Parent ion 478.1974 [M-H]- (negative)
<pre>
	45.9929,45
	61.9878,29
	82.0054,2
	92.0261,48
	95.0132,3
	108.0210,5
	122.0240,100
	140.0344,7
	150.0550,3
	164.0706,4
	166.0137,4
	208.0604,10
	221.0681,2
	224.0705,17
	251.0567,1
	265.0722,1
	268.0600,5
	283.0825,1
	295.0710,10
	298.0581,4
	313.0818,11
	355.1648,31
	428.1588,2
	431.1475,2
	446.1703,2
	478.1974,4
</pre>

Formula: C26H29N3O6
Fragments: 355.1648 C20H23N2O4-, 122.0240 C6H4NO2-, 45.9929 NO2-
Class: Pyridines and derivatives / Hydropyridines
Groups: ester; methoxy; tertiary amine; nitro; benzene ring
Smiles: COC(=O)C1=C(C)NC(C)=C(C(=O)OCCN(C)Cc2ccccc2)C1c1cccc([N+](=O)[O-])c1
Name: Nicardipine
Instrument: Orbitrap ID-X
Collision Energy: 30% (normalized)
